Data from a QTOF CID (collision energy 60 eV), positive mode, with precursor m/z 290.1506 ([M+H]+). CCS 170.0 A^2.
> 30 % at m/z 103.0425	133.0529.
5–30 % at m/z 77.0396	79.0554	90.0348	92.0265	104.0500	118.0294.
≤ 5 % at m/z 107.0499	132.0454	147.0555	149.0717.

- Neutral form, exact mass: 289.1426
- Which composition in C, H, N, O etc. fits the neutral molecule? C15H19N3O3
- Detected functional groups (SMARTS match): alcohol; methoxy; benzene ring
- Compound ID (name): [1-(2-{[5-(4-methoxyphenyl)-1,3,4-oxadiazol-2-yl]amino}ethyl)cyclopropyl]methanol
- Enter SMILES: COc1ccc(-c2nnc(NCCC3(CO)CC3)o2)cc1
